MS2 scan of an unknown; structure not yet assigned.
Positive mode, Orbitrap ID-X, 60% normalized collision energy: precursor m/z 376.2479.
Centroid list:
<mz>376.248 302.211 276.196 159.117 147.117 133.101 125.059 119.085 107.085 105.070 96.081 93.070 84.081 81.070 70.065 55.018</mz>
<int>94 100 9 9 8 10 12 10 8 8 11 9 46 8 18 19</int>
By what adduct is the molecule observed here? [M+H]+
State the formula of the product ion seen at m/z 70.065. C4H8N+
To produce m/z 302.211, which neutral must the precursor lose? C3H6O2
Any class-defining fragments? 70.065 = pyrrolinium (proline/pyrrolidine immonium)
State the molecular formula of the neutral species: C22H33NO4
Pathway, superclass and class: Alkaloids / Ornithine alkaloids / Stemona alkaloids
List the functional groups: lactone; tertiary amine; pyrrolidine
Top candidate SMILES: CCC1C2CCCCN3C(C4CC(C)C(=O)O4)CC(C4C(C)C(=O)OC14)C23
Which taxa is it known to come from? Stemona tuberosa, Stemona sessilifolia and 4 more
